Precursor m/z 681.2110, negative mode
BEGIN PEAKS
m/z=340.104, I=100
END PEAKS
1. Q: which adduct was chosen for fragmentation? [2M-H]-
2. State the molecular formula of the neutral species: C14H14F3N5O2
3. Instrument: Bruker timsTOF Pro 2
4. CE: 20 eV
5. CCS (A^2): 241.8
